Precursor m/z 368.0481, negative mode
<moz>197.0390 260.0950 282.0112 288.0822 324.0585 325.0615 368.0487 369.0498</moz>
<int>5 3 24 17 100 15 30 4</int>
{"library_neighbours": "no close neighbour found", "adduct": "[M-H]-", "candidate_formulas": "C15H16ClN3O4S (+1.0 ppm), C21H8FN3O3 (+1.1 ppm), C16H9ClFN7O (+3.4 ppm), C9H18ClF2N3O6S (-5.2 ppm), C18H12FN3O3S (-8.0 ppm); 152 CHNOPSFCl formulas within 10 ppm", "formula": "C15H16ClN3O4S", "precursor_ion": "C15H15ClN3O4S-", "smiles": "CC1CCCc2nc(S(=O)(=O)Nc3ccc(Cl)c(C(=O)O)c3)cn21", "instrument": "Bruker timsTOF Pro 2", "collision_energy": "20 eV", "ccs": "174.1"}
